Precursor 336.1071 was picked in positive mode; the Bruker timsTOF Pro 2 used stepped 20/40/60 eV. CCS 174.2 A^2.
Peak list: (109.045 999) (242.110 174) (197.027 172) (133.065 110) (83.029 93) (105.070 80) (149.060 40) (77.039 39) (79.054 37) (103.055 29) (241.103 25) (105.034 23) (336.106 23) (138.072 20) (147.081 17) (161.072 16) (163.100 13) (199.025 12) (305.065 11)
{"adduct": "[M+H]+", "formula": "C17H18FNO3S", "smiles": "CN(Cc1cccc(F)c1)S(=O)(=O)c1ccc2c(c1)CCCO2"}
